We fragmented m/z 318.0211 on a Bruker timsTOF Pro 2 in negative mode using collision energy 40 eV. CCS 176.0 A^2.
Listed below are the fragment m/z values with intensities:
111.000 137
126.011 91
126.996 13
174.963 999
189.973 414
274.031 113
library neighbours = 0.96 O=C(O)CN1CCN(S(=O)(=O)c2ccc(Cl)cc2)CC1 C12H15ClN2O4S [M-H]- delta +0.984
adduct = [M-H]-
candidate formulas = C12H14ClNO5S (+0.8 ppm), C12H7FN5O3P (+4.1 ppm), C7H7F5N5O2P (+8.2 ppm); 82 CHNOPSFCl formulas within 10 ppm
formula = C12H14ClNO5S
precursor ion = C12H13ClNO5S-
smiles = COC1(C(=O)O)CCN(S(=O)(=O)c2cccc(Cl)c2)C1
name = 1-(3-chlorobenzenesulfonyl)-3-methoxypyrrolidine-3-carboxylic acid
